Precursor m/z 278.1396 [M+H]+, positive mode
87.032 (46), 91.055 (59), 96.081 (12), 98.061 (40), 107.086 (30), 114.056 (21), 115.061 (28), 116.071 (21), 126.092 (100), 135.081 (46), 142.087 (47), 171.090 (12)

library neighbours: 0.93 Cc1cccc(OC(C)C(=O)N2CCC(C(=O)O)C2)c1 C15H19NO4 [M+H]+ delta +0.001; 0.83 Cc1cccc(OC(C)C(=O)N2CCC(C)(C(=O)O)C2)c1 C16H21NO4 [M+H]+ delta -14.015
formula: C15H19NO4
smiles: Cc1ccc(OC(C)C(=O)N2CCC(C(=O)O)C2)cc1
instrument: Bruker timsTOF Pro 2
collision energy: 40 eV
ccs: 165.4
